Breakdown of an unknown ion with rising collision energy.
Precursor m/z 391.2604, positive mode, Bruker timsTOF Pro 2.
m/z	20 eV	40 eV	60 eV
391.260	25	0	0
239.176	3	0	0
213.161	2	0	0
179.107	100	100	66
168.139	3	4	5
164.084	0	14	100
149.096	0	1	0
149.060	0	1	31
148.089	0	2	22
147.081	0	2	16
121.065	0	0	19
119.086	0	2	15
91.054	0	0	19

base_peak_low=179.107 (C11H15O2+); base_peak_high=164.084 (C10H12O2+)
Q: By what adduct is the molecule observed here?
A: [M+H]+
Q: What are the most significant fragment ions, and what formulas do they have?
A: 179.107 C11H15O2+; 164.084 C10H12O2+; 149.060 C9H9O2+; 148.089 C10H12O+; 147.081 C10H11O+; 121.065 C8H9O+; 119.086 C9H11+; 91.054 C7H7+
Q: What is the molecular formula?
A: C22H34N2O4
Q: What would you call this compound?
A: N-[1-(4,5-dimethoxy-2-methylphenyl)ethyl]-2-{1-oxa-4-azaspiro[5.5]undecan-4-yl}acetamide
Q: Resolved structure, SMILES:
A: COc1cc(C)c(C(C)NC(=O)CN2CCOC3(CCCCC3)C2)cc1OC
